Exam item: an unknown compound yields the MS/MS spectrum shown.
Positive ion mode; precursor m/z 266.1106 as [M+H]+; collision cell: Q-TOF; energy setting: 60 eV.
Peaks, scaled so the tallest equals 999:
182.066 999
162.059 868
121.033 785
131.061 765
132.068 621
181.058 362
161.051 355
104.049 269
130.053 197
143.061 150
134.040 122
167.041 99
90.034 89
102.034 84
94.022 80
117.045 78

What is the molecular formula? C13H13F2N3O. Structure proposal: Cn1c(C(F)F)nc2cc(C(=O)NC3CC3)ccc21.
